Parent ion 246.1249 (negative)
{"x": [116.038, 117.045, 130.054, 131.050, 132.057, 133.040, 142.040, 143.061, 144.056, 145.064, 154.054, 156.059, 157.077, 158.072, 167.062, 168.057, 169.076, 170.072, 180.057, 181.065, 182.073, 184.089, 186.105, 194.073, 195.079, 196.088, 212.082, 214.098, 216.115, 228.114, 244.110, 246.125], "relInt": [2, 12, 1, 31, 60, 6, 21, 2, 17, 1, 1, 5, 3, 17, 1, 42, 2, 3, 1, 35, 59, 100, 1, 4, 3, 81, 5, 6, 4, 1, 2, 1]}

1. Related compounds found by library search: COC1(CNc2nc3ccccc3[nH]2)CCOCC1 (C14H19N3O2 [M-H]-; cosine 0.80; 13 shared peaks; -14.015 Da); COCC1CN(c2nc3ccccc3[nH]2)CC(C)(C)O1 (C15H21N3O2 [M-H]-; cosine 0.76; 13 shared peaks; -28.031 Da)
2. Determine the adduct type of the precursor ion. [M-H]-
3. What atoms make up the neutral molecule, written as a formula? C13H17N3O2
4. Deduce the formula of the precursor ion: C13H16N3O2-
5. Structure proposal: COC1CC(CO)N(c2nc3ccccc3[nH]2)C1
6. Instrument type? Bruker timsTOF Pro 2
7. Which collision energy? 40 eV
8. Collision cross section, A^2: 158.9
